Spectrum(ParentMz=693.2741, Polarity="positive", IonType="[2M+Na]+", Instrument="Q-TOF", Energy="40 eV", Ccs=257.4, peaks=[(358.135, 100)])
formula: C17H19F2N3O2
